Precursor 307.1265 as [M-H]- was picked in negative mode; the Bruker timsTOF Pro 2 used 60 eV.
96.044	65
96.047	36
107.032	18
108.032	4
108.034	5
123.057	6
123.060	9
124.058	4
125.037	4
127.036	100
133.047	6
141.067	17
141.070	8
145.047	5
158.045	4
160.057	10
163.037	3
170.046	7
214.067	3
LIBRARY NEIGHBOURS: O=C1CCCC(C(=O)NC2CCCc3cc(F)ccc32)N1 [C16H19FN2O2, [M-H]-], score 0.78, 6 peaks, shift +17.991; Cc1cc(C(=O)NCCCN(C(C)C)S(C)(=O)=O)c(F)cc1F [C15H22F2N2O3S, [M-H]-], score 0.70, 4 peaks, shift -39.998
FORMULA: C16H18F2N2O2
PRECURSOR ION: C16H17F2N2O2-
RDBE: 8
NAME: (2R)-N-[(1R)-5,7-difluoro-1,2,3,4-tetrahydronaphthalen-1-yl]-6-oxopiperidine-2-carboxamide
SMILES: O=C1CCCC(C(=O)NC2CCCc3c(F)cc(F)cc32)N1
